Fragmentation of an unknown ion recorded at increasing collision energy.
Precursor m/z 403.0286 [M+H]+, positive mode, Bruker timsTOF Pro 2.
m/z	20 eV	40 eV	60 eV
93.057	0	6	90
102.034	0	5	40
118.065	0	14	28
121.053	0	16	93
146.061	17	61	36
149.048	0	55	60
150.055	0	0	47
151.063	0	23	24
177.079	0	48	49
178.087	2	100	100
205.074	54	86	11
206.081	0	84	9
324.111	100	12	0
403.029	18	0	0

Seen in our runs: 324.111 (C18H16N2O4+) tops the low-energy scan, 178.087 (C10H12NO2+) tops the high-energy scan.
FRAGMENTS	324.111 C18H16N2O4+, 206.081 C11H12NO3+, 178.087 C10H12NO2+, 177.079 C10H11NO2+, 151.063 C8H9NO2+, 150.055 C8H8NO2+, 149.048 C8H7NO2+, 146.061 C9H8NO+
FORMULA	C18H15BrN2O4
SMILES	CC(Oc1ccc(C#N)cc1)C(=O)Nc1cc2c(cc1Br)OCCO2
